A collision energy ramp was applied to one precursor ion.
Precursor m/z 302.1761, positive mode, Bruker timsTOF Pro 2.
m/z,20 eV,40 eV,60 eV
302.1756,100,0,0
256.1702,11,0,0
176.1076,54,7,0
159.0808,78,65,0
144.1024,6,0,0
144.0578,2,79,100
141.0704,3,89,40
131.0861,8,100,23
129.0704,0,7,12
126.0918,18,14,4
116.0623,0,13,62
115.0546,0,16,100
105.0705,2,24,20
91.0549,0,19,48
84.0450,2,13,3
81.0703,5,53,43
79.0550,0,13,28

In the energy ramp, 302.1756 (C18H24NO3+) starts as the base peak and 115.0546 (C9H7+) ends as it.
ADDUCT	[M+H]+
FRAGMENTS	256.1702 C17H22NO+, 176.1076 C11H14NO+, 159.0808 C11H11O+, 144.0578 C10H8O+, 141.0704 C11H9+, 131.0861 C10H11+, 129.0704 C10H9+, 126.0918 C7H12NO+
FORMULA	C18H23NO3
NAME	4-[2-(2-methylphenyl)cyclopropaneamido]cyclohexane-1-carboxylic acid
SMILES	Cc1ccccc1C1CC1C(=O)NC1CCC(C(=O)O)CC1
